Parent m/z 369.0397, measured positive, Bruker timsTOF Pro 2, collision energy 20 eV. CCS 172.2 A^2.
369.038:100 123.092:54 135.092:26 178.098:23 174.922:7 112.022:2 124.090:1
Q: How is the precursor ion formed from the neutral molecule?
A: [M+H]+
Q: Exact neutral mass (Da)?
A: 368.0306
Q: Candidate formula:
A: C14H17BrN4OS
Q: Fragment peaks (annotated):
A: 178.098 C9H12N3O+; 174.922 C5H4BrS+; 135.092 C8H11N2+; 123.092 C7H11N2+
Q: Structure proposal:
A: C1CC1c1cnn(C)c1CNC(=O)NCc1ccc(Br)s1
Q: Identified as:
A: 1-[(5-bromothiophen-2-yl)methyl]-3-[(4-cyclopropyl-1-methyl-1H-pyrazol-5-yl)methyl]urea
